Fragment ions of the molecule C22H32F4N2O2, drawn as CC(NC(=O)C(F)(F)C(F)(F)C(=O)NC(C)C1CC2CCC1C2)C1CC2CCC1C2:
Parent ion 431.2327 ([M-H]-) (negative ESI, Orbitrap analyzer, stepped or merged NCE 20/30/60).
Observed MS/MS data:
#Peak m/z  INTENSITY  assignment
41.998  11  CNO-
80.995  74
246.109  8
266.116  100
431.231  67  C22H31F4N2O2-
